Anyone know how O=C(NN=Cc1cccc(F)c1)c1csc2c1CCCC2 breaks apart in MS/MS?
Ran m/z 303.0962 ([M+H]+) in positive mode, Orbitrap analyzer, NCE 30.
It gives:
97.0102 | 6% [C5H5S+]
109.0444 | 3% [C7H6F+]
122.0396 | 26% [C7H5FN+]
139.0572 | 100% [C8H11S+]
164.0525 | 19% [C9H10NS+]
165.0367 | 63% [C9H9OS+]
303.0962 | 25% [C16H16FN2OS+]
